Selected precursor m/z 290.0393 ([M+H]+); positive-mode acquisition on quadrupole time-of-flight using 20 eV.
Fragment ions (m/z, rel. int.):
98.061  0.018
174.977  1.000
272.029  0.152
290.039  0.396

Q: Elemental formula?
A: C12H10ClF2NO3
Q: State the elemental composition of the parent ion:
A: C12H11ClF2NO3+
Q: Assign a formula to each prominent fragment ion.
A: 272.029 C12H9ClF2NO2+; 174.977 C7H2ClF2O+
Q: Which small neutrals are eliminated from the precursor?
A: H2O (water) to 272.029
Q: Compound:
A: 1-(2-chloro-4,5-difluorobenzoyl)pyrrolidine-3-carboxylic acid
Q: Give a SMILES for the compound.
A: O=C(O)C1CCN(C(=O)c2cc(F)c(F)cc2Cl)C1
